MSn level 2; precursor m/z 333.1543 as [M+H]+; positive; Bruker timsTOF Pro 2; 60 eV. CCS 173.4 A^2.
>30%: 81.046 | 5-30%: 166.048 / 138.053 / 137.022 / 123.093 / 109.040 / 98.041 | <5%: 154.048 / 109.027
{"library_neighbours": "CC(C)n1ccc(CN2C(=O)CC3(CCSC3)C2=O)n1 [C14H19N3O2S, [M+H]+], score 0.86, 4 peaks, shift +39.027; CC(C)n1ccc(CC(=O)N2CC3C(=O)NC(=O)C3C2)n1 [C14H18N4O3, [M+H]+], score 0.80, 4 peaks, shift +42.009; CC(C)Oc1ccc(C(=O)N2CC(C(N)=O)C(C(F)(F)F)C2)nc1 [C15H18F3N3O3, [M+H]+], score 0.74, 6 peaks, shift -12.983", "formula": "C14H19F3N4O2", "precursor_ion": "C14H20F3N4O2+", "rdbe": "6", "groups": "amide; pyrrolidine; pyrazole; trifluoromethyl", "smiles": "CC(C)n1ccc(CC(=O)N2CC(C(N)=O)C(C(F)(F)F)C2)n1"}
